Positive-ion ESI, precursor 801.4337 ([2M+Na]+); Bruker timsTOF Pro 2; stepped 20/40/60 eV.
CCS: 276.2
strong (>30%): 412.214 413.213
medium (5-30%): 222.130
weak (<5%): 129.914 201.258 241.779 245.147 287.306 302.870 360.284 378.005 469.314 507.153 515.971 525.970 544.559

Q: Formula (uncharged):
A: C20H28FN5O2
